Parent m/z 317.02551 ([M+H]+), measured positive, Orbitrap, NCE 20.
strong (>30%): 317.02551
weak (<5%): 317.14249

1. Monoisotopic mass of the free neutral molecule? 316.0186
2. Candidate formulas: C14H9ClN4OS (-1.0 ppm), C8H8ClF3N4O4 (-1.2 ppm), C11H4N6O6 (-3.2 ppm), C19H5FO4 (+3.3 ppm); 44 CHNOPSFCl formulas within 5 ppm
3. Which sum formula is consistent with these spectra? C14H9ClN4OS
